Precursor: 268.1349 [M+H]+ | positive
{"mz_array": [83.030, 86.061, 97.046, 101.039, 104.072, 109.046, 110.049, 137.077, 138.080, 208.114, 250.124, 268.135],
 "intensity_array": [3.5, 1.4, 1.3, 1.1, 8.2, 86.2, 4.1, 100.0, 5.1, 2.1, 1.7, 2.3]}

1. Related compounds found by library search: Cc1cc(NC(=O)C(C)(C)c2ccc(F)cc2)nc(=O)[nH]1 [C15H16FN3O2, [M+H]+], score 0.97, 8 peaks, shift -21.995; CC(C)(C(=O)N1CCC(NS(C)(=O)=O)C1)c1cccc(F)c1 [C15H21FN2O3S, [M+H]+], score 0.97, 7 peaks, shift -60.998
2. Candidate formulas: C14H18FNO3 (+2.1 ppm), C17H17NO2 (+6.3 ppm), C9H21N3O4S (+8.8 ppm); 16 CHNOPSFCl formulas within 10 ppm
3. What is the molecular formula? C14H18FNO3
4. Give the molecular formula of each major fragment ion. 137.077 C9H10F+, 109.046 C7H6F+, 104.072 C4H10NO2+
5. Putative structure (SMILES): C(CN(C)C(=O)C(C)(C)c1cccc(F)c1)C(=O)O
6. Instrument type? Bruker timsTOF Pro 2
7. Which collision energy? 20/40/60 eV combined
8. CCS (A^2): 158.1
